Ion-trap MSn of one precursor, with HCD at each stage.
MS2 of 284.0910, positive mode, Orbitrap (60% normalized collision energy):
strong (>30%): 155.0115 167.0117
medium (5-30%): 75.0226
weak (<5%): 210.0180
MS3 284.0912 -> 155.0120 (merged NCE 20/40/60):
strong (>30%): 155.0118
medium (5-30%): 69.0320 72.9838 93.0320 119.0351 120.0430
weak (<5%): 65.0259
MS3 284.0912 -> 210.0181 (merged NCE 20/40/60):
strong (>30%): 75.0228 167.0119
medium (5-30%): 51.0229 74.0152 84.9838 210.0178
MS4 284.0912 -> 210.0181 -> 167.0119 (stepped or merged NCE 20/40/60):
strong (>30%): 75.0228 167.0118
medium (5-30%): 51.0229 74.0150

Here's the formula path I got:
C11H15ClN5O2+ -(C6H11NO2)-> C5H4ClN4+
C11H15ClN5O2+ -(C4H10O)-> C7H5ClN5O+ -(CHNO)-> C6H4ClN4+
ADDUCT	[M+H]+
FORMULA	C11H14ClN5O2
SMILES	C(NC(=O)OC(C)(C)C)c1nnc2ccc(Cl)nn12
